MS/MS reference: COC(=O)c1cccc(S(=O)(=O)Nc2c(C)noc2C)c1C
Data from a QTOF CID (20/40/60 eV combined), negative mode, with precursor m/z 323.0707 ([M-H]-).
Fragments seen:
strong (>30%): 149.061 [C9H9O2-] 213.023 [C9H9O4S-]
medium (5-30%): 117.036 [C8H5O-] 134.038 [C8H6O2-]
weak (<5%): 90.048 [C7H6-]
